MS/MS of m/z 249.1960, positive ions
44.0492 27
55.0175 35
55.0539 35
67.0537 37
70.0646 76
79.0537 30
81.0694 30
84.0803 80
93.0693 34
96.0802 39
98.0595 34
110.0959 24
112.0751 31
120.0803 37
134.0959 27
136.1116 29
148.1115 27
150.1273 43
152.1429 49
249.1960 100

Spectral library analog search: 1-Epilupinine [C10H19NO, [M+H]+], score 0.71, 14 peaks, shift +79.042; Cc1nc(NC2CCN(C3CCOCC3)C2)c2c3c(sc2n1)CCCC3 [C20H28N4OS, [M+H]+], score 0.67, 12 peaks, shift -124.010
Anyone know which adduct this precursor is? [M+H]+
What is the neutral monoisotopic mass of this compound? 248.1889
Elemental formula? C15H24N2O
Anyone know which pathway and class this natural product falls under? Alkaloids; Lysine alkaloids
Title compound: Sophoridine
Suggested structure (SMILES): O=C1CCCC2C3CCCN4CCCC(CN12)C34
Organism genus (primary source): Sophora
Instrument: Orbitrap ID-X
Energy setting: NCE 75%
